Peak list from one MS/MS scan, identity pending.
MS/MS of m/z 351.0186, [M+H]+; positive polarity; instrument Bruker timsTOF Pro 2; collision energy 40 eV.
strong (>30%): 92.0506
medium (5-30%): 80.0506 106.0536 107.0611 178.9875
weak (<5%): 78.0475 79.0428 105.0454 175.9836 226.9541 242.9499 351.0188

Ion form [M+H]+; neutral M computed as 351.0186 - 1.0073 = 350.0113.
140 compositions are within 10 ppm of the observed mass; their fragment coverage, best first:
C11H9F2N2O7P -0.6 ppm, 100%
C12H9ClF2N2O6 -1.1 ppm, 100%
C13H10ClF3N2O2S +2.8 ppm, 100%
Coverage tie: C13H10ClF3N2O2S and C11H9F2N2O7P. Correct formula C13H10ClF3N2O2S, mass error +2.8 ppm, RDBE 8.
Assign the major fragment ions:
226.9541 C7H3ClF3OS+, loss of C6H8N2O
178.9875 C7H3ClF3+, loss of C6H8N2O2S
Proposed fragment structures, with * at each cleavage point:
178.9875 *c1ccc(Cl)cc1C(F)(F)F
The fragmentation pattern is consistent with c1(S(=O)(=O)NCc2ccccn2)ccc(Cl)cc1C(F)(F)F, formula C13H10ClF3N2O2S.
